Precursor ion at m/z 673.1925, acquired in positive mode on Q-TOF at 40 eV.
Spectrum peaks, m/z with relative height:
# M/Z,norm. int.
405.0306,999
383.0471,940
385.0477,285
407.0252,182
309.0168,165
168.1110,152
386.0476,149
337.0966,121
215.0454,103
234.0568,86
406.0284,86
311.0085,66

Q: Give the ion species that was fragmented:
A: [2M+H]+
Q: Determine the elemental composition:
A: C16H14F2N2O4
Q: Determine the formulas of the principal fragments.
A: 215.0454 C11H7N2O3+
Q: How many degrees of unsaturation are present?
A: 10
Q: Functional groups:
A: ester, benzene ring, pyrazole
Q: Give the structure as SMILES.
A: C1(F)(F)CC(COC(=O)c2cc(-c3ccc4c(c3)OCO4)n[nH]2)C1
